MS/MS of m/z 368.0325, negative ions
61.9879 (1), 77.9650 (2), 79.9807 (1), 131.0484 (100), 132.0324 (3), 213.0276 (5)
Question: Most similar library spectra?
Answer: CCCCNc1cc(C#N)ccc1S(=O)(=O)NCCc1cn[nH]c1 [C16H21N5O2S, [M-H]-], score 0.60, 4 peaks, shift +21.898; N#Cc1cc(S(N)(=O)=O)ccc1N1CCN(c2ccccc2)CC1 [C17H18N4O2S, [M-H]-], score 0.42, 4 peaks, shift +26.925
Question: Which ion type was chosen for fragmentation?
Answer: [M-H]-
Question: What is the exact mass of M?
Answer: 369.0395
Question: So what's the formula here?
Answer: C15H10F3N3O3S
Question: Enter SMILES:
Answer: NS(=O)(=O)c1ccc(-c2noc(-c3ccc(C(F)(F)F)cc3)n2)cc1
Question: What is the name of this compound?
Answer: 4-{5-[4-(trifluoromethyl)phenyl]-1,2,4-oxadiazol-3-yl}benzene-1-sulfonamide
Question: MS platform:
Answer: Orbitrap ID-X
Question: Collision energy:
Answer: NCE 60%
